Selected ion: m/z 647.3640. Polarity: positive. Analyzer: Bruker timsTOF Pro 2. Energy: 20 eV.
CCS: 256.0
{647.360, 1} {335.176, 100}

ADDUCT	[2M+Na]+
NEUTRAL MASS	312.1871
FORMULA	C16H28N2O2S
FRAGMENTS	335.176 C16H28N2NaO2S+
